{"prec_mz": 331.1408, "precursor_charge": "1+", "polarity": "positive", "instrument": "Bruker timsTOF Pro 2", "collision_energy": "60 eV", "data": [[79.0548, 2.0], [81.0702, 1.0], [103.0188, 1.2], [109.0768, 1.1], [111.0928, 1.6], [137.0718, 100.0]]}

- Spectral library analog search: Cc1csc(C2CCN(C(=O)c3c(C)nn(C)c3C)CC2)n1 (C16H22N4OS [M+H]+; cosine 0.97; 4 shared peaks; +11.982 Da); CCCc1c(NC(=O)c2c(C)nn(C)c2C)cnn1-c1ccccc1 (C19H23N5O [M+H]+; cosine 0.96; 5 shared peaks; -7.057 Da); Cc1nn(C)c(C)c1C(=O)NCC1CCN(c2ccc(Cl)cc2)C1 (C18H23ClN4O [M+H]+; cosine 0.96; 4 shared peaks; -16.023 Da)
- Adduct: [M+H]+
- Anyone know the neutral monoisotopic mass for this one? 330.1328
- What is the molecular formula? C16H18N4O4
- What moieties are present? carboxylic acid, amide, benzene ring, pyrazole
- Can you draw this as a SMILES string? Cc1nn(C)c(C)c1C(=O)Nc1ccc(C(=O)NCC(=O)O)cc1
